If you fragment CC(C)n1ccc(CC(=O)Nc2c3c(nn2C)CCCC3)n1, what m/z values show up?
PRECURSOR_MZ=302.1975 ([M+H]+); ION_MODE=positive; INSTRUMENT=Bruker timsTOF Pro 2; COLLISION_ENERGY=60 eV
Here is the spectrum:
strong (above 30% of base peak) | 81.0453 [C4H5N2+], 110.0717 [C5H8N3+], 136.0510 [C6H6N3O+], 152.1186 [C8H14N3+], 178.0979 [C9H12N3O+]
medium (5-30%) | 83.0609 [C4H7N2+], 84.0814, 93.0453 [C5H5N2+], 94.0656 [C6H8N+], 108.0813 [C7H10N+], 109.0639, 121.0766 [C7H9N2+], 123.0922 [C7H11N2+], 124.0882 [C6H10N3+], 135.0921 [C8H11N2+], 137.0952
